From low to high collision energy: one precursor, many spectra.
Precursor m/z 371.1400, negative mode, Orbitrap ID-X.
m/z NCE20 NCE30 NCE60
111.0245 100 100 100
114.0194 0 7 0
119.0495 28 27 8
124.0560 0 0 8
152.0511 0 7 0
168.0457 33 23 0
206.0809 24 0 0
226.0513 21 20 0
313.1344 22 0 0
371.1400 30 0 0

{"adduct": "[M-H]-", "fragments": "313.1344 C18H18FN2O2-, 119.0495 C8H7O-", "formula": "C20H21FN2O4", "smiles": "c1(F)ccc(OCC(=O)NCC(=O)N2CCOC(c3ccccc3)C2)cc1"}
